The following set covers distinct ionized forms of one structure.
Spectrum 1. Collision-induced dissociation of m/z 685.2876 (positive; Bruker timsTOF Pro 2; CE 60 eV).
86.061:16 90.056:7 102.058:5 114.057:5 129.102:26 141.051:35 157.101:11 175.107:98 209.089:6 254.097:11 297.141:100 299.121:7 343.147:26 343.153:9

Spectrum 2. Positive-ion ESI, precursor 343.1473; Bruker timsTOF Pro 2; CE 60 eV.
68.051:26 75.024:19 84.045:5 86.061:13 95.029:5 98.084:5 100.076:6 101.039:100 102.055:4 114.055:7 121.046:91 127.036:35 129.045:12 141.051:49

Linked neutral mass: 342.1402 from 685.2876 as [2M+H]+, 342.1400 from 343.1473 as [M+H]+
MolecularFormula: C16H20F2N2O4. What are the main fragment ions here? from the [M+H]+ precursor, 141.051 C8H7F2+, 127.036 C7H5F2+, 114.055 C5H8NO2+, 86.061 C4H8NO+, 68.051 C4H6N+. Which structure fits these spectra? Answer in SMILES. C(=O)(O)CN(C)C1CN(C(=O)CCc2cc(F)ccc2F)CC1O.
